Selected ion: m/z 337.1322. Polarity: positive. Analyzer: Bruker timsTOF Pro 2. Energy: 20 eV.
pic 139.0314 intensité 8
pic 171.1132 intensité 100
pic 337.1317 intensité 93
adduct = [M+H]+
neutral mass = 336.1241
formula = C17H21ClN2O3
precursor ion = C17H22ClN2O3+
fragments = 171.1132 C8H15N2O2+, 139.0314 C8H8Cl+
groups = amide, carbamate, benzene ring, pyrrolidine, aryl chloride
smiles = Cc1ccc(CC(=O)N2CCC(CN3CCOC3=O)C2)c(Cl)c1
